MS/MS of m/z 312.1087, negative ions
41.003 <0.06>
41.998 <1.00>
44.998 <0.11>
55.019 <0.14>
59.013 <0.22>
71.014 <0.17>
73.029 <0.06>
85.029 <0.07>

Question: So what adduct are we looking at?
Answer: [M-H]-
Question: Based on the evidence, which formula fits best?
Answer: C14H19NO7
Question: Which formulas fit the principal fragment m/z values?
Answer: 71.014 C3H3O2-, 59.013 C2H3O2-, 55.019 C3H3O-, 44.998 CHO2-, 41.998 CNO-
Question: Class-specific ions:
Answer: 59.013 = acetate or sugar cross-ring ion, 41.998 = cyanate
Question: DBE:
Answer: 6
Question: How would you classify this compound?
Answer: Lipids and lipid-like molecules > Fatty Acyls > Fatty acyl glycosides
Question: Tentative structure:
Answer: C1(O)C(CO)OC(OC(C(N)=O)c2ccccc2)C(O)C1O
Question: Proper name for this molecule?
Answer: (2R)-2-phenyl-2-[(2S,3R,4S,5S,6R)-3,4,5-trihydroxy-6-(hydroxymethyl)oxan-2-yl]oxyacetamide
Question: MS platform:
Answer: Orbitrap ID-X
Question: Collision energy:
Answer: NCE 60
